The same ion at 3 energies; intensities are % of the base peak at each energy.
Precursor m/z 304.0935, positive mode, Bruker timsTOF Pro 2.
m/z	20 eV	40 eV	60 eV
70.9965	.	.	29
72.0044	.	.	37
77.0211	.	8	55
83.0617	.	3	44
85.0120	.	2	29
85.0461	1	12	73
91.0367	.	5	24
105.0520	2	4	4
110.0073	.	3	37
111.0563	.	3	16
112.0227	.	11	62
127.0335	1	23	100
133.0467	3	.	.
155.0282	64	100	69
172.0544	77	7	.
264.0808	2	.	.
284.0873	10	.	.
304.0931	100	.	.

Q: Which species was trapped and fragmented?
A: [M+H]+
Q: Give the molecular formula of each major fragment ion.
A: 284.0873 C12H15FN3O2S+, 172.0544 C6H10N3OS+, 91.0367 C4H5F2+, 85.0461 C5H6F+, 77.0211 C3H3F2+
Q: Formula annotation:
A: C12H15F2N3O2S
Q: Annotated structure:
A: Cc1nc(CNC(=O)CC2CC(F)(F)C2)sc1C(N)=O
